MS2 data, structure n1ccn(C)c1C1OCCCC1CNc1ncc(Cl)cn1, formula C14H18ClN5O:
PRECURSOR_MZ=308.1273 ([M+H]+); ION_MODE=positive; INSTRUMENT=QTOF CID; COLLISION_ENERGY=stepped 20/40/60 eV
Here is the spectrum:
strong (>30%): 167.119 [C9H15N2O+] 308.128 [C14H19ClN5O+]
medium (5-30%): 107.061 [C6H7N2+] 121.077 [C7H9N2+] 122.085 [C7H10N2+] 142.017 [C5H5ClN3+] 149.108
weak (<5%): 95.061 [C5H7N2+] 112.991 [C4H2ClN2+] 115.006 [C4H4ClN2+] 133.077 [C8H9N2+] 179.119 [C10H15N2O+]
